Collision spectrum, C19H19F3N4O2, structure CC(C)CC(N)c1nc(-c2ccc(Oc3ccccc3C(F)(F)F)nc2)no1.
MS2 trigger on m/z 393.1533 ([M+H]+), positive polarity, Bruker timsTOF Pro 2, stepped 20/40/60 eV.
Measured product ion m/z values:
245.0529 999
393.1547 735
288.0586 422
373.1480 315
261.0480 161
225.0464 140
197.0514 104
95.0296 76
86.0969 59
123.0279 40
260.0636 35
103.0294 33
CCS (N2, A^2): 197.3
